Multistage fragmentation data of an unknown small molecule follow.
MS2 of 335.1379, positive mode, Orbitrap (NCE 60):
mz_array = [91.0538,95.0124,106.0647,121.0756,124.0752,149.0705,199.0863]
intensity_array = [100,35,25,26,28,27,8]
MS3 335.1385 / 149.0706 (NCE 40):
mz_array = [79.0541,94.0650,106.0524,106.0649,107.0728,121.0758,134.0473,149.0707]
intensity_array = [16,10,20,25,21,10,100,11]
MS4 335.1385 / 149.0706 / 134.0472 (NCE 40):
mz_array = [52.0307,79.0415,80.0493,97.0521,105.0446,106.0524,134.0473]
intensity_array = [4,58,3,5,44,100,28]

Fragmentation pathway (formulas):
C20H19N2O3+, minus C12H10O2 gives C8H9N2O+, minus CH3 gives C7H6N2O+
{"adduct": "[M+H]+", "formula": "C20H18N2O3", "smiles": "Cc1ccc(NC(=O)c2ccco2)cc1NC(=O)Cc1ccccc1"}
